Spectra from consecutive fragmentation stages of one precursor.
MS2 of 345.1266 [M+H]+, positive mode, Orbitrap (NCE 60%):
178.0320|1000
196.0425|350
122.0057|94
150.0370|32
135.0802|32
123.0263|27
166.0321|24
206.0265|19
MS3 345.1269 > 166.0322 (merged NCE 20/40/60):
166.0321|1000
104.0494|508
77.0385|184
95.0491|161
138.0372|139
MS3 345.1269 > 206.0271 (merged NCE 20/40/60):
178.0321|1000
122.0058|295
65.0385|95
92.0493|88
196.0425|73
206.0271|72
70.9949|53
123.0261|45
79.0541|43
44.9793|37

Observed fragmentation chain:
C18H21N2O3S+ -(C10H13NO2)-> C8H8NOS+
C18H21N2O3S+ -(C8H13NO)-> C10H8NO2S+
Formula	C18H20N2O3S
Smiles	Cc1cc(C)cc(OCC(=O)Nc2sc3c(c2C(N)=O)CCC3)c1
